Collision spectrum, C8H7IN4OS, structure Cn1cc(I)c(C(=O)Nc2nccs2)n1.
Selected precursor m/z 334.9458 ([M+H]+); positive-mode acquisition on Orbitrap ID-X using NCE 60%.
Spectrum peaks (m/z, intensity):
major [above 30% of base peak]	234.9361 [C5H4IN2O+]
moderate [5-30%]	42.0337	80.0366 [C4H4N2+]	108.0315 [C5H4N2O+]
minor [below 5%]	53.0258	316.9352 [C8H6IN4S+]
